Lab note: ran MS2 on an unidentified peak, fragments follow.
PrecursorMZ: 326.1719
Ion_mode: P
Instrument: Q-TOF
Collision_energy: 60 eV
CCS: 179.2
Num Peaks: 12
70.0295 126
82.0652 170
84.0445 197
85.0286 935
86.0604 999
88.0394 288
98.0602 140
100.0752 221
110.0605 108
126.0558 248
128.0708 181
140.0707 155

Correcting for [M+H]+, the parent compound comes out at 326.1719 - 1.0073 = 325.1646 Da.
Elemental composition C15H23N3O5 (+2.6 ppm, RDBE 6), picked from 29 formulas within 10 ppm.
Proposed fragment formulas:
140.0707 C7H10NO2+, loss of C8H14N2O3
128.0708 C6H10NO2+, loss of C9H14N2O3
126.0558 C6H8NO2+, loss of C9H16N2O3
100.0752 C5H10NO+, loss of C10H14N2O4; methylene-morpholinium
88.0394 C3H6NO2+, loss of C12H18N2O3
86.0604 C4H8NO+, loss of C11H16N2O4
85.0286 C4H5O2+, loss of C11H19N3O3
84.0445 C4H6NO+, loss of C11H18N2O4
82.0652 C5H8N+, loss of C10H16N2O5
Matched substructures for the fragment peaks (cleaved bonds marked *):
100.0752 *CC1CN(*)CCO1
86.0604 *C1CN(*)CCO1
85.0286 *CC(*)CC(=O)O
84.0445 *C1CN(*)CCO1
We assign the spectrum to 2-{4-[3-(3-tert-butyl-1,2,4-oxadiazol-5-yl)propanoyl]morpholin-2-yl}acetic acid, formula C15H23N3O5, SMILES CC(C)(C)c1noc(CCC(=O)N2CCOC(CC(=O)O)C2)n1.
